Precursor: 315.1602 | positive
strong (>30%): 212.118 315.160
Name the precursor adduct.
[M+H]+
Give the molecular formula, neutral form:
C20H18N4
Can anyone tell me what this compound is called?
5,7-dimethyl-N,2-diphenylimidazo[1,2-a]pyrimidin-3-amine
Canonical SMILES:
Cc1cc(C)n2c(Nc3ccccc3)c(-c3ccccc3)nc2n1
Which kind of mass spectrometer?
Orbitrap ID-X
CE:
NCE 20%
